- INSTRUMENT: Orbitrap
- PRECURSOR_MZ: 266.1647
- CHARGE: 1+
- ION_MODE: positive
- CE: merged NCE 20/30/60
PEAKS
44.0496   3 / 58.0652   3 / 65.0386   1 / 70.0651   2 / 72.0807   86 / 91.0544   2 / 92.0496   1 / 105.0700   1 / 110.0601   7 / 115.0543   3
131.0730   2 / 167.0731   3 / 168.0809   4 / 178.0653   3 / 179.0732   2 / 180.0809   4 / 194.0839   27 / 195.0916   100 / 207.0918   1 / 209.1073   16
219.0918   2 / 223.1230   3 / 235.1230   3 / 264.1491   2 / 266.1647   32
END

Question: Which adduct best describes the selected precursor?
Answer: [M+H]+
Question: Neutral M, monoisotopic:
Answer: 265.1579
Question: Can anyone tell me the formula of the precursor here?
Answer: C17H20N3+
Question: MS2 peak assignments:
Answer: 235.1230 C16H15N2+; 209.1073 C14H13N2+; 195.0916 C13H11N2+; 194.0839 C13H10N2+; 180.0809 C13H10N+; 168.0809 C12H10N+; 115.0543 C9H7+; 72.0807 C4H10N+
Question: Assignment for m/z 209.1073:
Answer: C14H13N2+
Question: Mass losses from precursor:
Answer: CH5N (methylamine) to 235.1230
Question: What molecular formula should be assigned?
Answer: C17H19N3
Question: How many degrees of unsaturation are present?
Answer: 10
Question: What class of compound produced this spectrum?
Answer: Organoheterocyclic compounds > Piperazinoazepines
Question: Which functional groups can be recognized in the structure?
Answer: tertiary amine; benzene ring; pyridine; piperazine
Question: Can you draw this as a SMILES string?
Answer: CN1CCN2c3ncccc3Cc3ccccc3C2C1
Question: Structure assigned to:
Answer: mirtazapine
